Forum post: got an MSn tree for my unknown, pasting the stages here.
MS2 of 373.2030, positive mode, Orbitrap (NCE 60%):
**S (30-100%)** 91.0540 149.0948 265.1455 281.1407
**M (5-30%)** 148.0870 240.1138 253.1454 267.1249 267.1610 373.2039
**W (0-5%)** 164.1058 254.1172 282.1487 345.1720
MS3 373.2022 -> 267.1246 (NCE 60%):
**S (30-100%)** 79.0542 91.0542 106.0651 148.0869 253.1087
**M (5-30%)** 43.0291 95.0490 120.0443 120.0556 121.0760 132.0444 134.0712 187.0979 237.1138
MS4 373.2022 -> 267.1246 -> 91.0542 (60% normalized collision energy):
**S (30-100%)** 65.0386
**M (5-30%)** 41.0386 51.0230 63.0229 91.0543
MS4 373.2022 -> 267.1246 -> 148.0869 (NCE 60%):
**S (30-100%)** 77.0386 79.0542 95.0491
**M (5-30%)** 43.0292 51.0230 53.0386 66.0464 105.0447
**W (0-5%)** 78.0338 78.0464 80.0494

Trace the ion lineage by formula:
C23H25N4O+ -(C8H10)-> C15H15N4O+ -(C8H8N4O)-> C7H7+
C23H25N4O+ -(C8H10)-> C15H15N4O+ -(C7H5NO)-> C8H10N3+
1. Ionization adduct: [M+H]+
2. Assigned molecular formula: C23H24N4O
3. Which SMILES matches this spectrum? c1ccc(CNc2nc(N3CCOc4ccccc43)nc3c2CCCC3)cc1
